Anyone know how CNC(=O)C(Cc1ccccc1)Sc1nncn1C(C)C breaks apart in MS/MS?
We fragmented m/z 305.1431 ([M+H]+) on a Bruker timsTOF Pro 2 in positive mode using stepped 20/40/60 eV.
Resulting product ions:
mass_to_charge <- c(91.054, 103.054, 105.070, 134.097, 204.059, 232.054, 274.101, 305.143)
intensity <- c(13, 26, 26, 24, 43, 23, 100, 15)
ion <- c("C7H7+", "C8H7+", "C8H9+", "C9H12N+", "C10H10N3S+", "C11H10N3OS+", "C14H16N3OS+", "C15H21N4OS+")
CCS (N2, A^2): 167.9
